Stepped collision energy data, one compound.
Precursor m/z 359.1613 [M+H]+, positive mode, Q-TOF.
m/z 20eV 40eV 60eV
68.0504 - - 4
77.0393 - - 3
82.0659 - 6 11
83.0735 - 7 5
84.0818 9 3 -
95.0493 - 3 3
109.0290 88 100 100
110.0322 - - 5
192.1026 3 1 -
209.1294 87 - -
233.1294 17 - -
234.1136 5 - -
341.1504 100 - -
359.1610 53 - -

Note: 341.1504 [C19H21N2O4+] is the top peak at low CE, replaced by 109.0290 [C6H5O2+] once the energy is high.
FRAGMENTS: 341.1504 C19H21N2O4+, 233.1294 C13H17N2O2+, 209.1294 C11H17N2O2+, 109.0290 C6H5O2+, 82.0659 C5H8N+
FORMULA: C19H22N2O5
SMILES: Cc1occc1C(=O)NC1CCN(C(=O)COc2ccccc2O)CC1
